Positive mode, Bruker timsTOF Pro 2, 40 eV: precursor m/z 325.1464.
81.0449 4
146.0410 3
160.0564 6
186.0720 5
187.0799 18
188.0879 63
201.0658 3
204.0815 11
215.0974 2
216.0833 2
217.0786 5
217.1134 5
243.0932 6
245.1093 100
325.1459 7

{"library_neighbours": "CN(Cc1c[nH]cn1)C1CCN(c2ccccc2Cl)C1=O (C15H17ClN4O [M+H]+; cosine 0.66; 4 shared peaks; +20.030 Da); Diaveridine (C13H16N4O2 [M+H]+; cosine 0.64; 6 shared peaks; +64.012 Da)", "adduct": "[M+H]+", "formula": "C18H17FN4O", "fragments": "245.1093 C14H14FN2O+; 243.0932 C14H12FN2O+; 217.1134 C13H14FN2+; 217.0786 C12H10FN2O+; 188.0879 C12H11FN+; 187.0799 C12H10FN+; 186.0720 C12H9FN+; 160.0564 C10H7FN+", "smiles": "CN(Cc1cn[nH]c1)C(=O)c1cc(C2CC2)nc2ccc(F)cc12"}
